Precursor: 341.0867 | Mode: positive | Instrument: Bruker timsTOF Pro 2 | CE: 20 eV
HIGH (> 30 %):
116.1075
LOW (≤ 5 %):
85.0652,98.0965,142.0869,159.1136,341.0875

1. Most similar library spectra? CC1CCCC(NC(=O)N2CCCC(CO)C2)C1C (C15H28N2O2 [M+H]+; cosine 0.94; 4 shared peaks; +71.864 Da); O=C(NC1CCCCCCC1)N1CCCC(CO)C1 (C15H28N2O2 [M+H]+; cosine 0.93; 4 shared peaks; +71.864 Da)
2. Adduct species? [M+H]+
3. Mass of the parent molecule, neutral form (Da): 340.0786
4. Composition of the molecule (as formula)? C15H21BrN2O2
5. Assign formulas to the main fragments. 159.1136 C7H15N2O2+; 116.1075 C6H14NO+; 85.0652 C5H9O+
6. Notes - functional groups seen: urea; benzene ring; aryl bromide
7. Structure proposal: C(C1CCCO1)N(C)C(=O)NC(C)c1ccc(Br)cc1
8. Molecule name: 1-[(1R)-1-(4-bromophenyl)ethyl]-3-methyl-3-[(oxolan-2-yl)methyl]urea
